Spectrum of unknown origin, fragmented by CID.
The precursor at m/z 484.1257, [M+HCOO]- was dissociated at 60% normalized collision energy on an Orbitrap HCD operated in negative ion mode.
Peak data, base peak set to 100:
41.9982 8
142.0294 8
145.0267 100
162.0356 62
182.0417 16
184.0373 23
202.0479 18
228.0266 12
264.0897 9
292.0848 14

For [M+HCOO]- the neutral molecule weighs 484.1257 - 44.9982 = 439.1275.
Within 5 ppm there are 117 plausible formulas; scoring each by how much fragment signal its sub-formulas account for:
C21H21ClF3N3O2 +0.1 ppm, 100%
C20H21F3N3O3P +0.5 ppm, 100%
C16H18F5N5O4 -0.9 ppm, 96%
C15H19FN9O4P -1.5 ppm, 100%
C20H21F3N3O3P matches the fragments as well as C21H21ClF3N3O2; still, the formula is C21H21ClF3N3O2 (+0.1 ppm, RDBE 11).
Fragment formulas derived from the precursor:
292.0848 C14H15ClN3O2-, loss of C8H7F3O2
264.0897 C13H15ClN3O-, loss of C9H7F3O3
184.0373 C9H5F3N-, loss of C13H17ClN2O4
182.0417 C9H6F2NO-, loss of C13H16ClFN2O3
162.0356 C9H5FNO-, loss of C13H17ClF2N2O3
145.0267 C7H4F3-, loss of C15H18ClN3O4
41.9982 CNO-, loss of C21H22ClF3N2O3; cyanate
Putative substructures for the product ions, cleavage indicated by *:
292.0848 *C(=O)NCC(=O)NC1CCN(Cc2ccc(Cl)cc2)C1
264.0897 *NCC(=O)NC1CCN(Cc2ccc(Cl)cc2)C1
145.0267 *c1cccc(C(F)(F)F)c1
Structure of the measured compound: CCR2 antagonist 4, C21H21ClF3N3O2, O=C(CNC(=O)c1cccc(C(F)(F)F)c1)NC1CCN(Cc2ccc(Cl)cc2)C1.
